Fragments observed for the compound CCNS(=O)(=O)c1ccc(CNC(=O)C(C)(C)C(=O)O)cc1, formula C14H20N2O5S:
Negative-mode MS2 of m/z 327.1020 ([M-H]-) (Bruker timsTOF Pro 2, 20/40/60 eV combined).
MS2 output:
above 30% of base peak at m/z 283.1132 [C13H19N2O3S-].
5-30% at m/z 104.0511 [C7H6N-]	120.0455	168.0126 [C7H6NO2S-].
below 5% at m/z 86.0616 [C4H8NO-]	108.0130 [C2H6NO2S-]	154.0092 [C7H6O2S-]	184.0436 [C8H10NO2S-]	213.0706 [C9H13N2O2S-]	239.0634.
